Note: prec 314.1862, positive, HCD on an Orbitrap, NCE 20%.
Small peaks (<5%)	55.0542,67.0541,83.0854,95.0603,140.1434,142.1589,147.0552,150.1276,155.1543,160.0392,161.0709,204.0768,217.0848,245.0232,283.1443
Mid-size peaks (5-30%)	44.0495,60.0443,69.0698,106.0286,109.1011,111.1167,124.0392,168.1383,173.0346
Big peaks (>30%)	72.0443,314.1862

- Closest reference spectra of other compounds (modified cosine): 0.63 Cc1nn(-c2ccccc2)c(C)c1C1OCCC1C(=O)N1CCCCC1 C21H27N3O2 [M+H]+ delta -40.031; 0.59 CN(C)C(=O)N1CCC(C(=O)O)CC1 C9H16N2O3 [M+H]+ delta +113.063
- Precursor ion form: [M+H]+
- Possible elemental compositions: C18H23N3O2 (-0.3 ppm), C10H27N5O4S (+1.8 ppm), C11H23N9S (-2.5 ppm); 13 CHNOPSFCl formulas within 5 ppm
- what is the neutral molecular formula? C18H23N3O2
- Elucidated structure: c1c(C(=O)N(C)CCC2CCCCC2)noc1-c1cccnc1
